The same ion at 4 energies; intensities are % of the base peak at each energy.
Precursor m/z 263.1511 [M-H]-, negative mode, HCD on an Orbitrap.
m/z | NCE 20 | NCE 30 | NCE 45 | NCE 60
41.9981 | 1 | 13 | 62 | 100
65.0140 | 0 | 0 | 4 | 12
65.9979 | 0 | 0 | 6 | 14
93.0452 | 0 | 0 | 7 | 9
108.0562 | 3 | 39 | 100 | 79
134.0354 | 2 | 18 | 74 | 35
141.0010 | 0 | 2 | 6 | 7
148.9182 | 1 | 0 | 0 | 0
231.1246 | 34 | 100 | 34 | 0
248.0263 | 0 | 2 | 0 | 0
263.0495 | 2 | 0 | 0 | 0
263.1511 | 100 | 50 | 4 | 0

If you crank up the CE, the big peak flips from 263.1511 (C13H19N4O2-) to 41.9981 (CNO-).
1. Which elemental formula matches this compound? C13H20N4O2
2. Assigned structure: COC1(C)CCCN(C(=O)Nc2ccnnc2C)C1
3. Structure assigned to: 3-methoxy-3-methyl-N-(3-methylpyridazin-4-yl)piperidine-1-carboxamide
